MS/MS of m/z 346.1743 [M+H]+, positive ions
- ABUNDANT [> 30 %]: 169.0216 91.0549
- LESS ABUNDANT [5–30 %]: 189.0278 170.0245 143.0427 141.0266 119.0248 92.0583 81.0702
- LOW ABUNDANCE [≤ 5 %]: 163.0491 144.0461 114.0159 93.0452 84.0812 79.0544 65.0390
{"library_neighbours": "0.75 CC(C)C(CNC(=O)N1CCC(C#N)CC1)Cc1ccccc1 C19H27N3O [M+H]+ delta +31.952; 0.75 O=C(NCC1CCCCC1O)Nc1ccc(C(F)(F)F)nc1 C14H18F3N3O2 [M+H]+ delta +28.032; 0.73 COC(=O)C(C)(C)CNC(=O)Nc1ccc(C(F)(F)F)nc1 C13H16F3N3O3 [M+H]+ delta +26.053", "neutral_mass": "345.1664", "formula": "C16H22F3N3O2", "precursor_ion": "C16H23F3N3O2+", "smiles": "CC(C)CC1(CO)CCCN1C(=O)Nc1ccc(C(F)(F)F)nc1", "instrument": "Bruker timsTOF Pro 2", "collision_energy": "60 eV", "ccs": "178.6"}
